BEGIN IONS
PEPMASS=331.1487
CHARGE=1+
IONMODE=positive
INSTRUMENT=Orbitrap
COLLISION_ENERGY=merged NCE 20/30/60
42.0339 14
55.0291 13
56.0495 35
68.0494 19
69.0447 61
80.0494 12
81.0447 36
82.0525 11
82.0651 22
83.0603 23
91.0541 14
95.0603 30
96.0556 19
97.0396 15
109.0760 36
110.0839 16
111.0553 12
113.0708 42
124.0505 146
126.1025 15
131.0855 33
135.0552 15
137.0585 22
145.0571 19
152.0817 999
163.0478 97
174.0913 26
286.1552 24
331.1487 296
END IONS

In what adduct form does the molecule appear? [M+H]+. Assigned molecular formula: C13H17F3N6O. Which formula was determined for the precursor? C13H18F3N6O+. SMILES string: CCc1nn(C)cc1NC(=O)NCc1cc(C(F)(F)F)nn1C.
